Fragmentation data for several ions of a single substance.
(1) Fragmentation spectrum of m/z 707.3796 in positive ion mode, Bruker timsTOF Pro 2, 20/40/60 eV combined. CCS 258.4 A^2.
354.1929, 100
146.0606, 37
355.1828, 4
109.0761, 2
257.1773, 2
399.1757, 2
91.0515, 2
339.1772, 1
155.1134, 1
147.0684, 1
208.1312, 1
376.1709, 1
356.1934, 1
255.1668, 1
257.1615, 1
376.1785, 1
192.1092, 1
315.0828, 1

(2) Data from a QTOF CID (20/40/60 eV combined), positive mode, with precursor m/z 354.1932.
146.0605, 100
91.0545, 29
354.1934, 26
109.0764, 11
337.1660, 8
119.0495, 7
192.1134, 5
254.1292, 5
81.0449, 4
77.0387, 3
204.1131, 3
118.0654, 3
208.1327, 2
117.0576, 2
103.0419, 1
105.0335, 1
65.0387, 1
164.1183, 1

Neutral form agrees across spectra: 353.1862 from 707.3796 as [2M+H]+; 353.1859 from 354.1932 as [M+H]+.
1. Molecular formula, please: C19H23N5O2
2. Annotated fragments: from the [2M+H]+ precursor, 354.1929 C19H24N5O2+; 146.0606 C9H8NO+
3. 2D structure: CCn1nccc1C1NC(=O)CCC1NCc1ccc(OC)c(C#N)c1
